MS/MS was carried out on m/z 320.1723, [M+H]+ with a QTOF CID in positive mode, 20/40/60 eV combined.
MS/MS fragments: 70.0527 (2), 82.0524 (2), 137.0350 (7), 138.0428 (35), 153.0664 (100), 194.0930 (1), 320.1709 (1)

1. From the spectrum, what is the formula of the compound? C15H21N5O3
2. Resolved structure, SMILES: COc1c(C(=O)N2CCCC(c3nc(C)no3)C2)c(C)nn1C
